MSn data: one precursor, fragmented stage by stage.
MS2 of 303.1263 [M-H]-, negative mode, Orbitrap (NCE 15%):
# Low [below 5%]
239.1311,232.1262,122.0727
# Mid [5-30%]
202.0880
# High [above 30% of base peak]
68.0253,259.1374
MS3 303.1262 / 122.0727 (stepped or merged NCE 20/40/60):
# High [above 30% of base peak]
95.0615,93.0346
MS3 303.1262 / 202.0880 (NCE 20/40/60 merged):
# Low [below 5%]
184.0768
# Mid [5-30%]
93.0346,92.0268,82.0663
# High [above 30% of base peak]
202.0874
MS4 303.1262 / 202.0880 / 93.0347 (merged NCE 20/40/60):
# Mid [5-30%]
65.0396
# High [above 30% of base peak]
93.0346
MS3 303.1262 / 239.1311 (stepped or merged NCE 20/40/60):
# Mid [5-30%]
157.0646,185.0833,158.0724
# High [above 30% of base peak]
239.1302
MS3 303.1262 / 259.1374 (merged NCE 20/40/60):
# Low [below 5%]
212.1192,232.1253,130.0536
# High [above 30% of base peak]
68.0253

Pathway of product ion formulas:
C15H16FN4O2-, minus C9H8FNO2 gives C6H8N3-
C15H16FN4O2-, minus C3H4FN3 gives C12H12NO2-
C15H16FN4O2-, minus CO2 gives C14H16FN4-
Formula	C15H17FN4O2
Name	2-(2-fluorophenyl)-2-[3-(1H-1,2,4-triazol-1-yl)piperidin-1-yl]acetic acid
Smiles	O=C(O)C(c1ccccc1F)N1CCCC(n2cncn2)C1
